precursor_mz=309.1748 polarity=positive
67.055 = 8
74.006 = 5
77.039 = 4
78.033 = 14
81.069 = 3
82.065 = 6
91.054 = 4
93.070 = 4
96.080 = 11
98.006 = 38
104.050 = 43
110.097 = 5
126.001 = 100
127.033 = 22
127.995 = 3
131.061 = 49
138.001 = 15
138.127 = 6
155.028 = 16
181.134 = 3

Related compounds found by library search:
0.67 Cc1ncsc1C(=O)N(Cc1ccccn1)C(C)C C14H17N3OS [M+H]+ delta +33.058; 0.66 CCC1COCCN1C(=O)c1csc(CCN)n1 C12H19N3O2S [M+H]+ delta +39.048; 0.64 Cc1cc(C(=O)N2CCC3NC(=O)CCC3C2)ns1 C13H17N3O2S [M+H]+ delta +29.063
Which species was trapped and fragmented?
[M+H]+
Formulas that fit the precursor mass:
C15H24N4OS (+1.4 ppm), C10H19F3N8 (-3.1 ppm), C13H26FN2O3P (+3.3 ppm); 21 CHNOPSFCl formulas within 10 ppm
What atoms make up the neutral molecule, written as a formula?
C15H24N4OS
Compute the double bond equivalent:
6
Structural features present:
amide; primary amine; secondary amine; piperidine; pyrrolidine; thiazole
Give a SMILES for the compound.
CC1CC2(CCNCC2)CN1C(=O)c1csc(CCN)n1
Which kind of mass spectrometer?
Bruker timsTOF Pro 2
CE:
60 eV
CCS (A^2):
178.1
